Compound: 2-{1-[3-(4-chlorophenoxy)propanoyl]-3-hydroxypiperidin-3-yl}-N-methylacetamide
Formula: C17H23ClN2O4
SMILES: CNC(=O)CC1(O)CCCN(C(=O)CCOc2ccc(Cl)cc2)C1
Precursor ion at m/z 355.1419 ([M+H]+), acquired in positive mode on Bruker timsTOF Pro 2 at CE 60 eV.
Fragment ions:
over 30%	96.0811
5 to 30%	110.9999,113.0157,124.0759,138.0918,141.0108
up to 5%	77.0392,79.0547,80.0498,81.0578,81.0704,82.0655
CCS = 176.3
